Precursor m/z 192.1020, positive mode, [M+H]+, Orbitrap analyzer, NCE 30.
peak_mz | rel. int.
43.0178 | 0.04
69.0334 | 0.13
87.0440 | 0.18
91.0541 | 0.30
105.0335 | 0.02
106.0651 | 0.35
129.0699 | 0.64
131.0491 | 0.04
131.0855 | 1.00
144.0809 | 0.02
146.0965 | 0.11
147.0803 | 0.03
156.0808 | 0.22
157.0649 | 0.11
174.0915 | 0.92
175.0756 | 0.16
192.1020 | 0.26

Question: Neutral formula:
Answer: C11H13NO2
Question: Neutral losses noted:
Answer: H2O (water) to 174.0915
Question: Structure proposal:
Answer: C(=O)(O)C1CCNC1c1ccccc1
